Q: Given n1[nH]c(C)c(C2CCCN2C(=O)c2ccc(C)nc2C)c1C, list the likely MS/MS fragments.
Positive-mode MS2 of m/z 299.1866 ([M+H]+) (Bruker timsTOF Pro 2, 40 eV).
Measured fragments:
299.1859 -> 6, 230.1295 -> 5, 166.1345 -> 3 C9H16N3+, 164.1196 -> 4 C9H14N3+, 149.1086 -> 12 C9H13N2+,
136.0768 -> 20 C8H10NO+, 134.0608 -> 100 C8H8NO+, 109.0774 -> 3 C6H9N2+, 108.0808 -> 10 C7H10N+, 106.0660 -> 71 C7H8N+,
79.0547 -> 7, 77.0389 -> 5 C6H5+
Collision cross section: 168.3
